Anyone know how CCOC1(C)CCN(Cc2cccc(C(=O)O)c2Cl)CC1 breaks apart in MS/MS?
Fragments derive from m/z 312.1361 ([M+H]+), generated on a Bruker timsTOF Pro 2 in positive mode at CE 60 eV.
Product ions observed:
105.034 100 C7H5O+
133.029 93 C8H5O2+
77.039 54 C6H5+
169.005 42 C8H6ClO2+
82.066 6 C5H8N+
141.010 5 C7H6ClO+
89.039 2 C7H5+
113.016 2 C6H6Cl+
123.000 2 C7H4Cl+
125.016 2 C7H6Cl+
CCS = 174.2
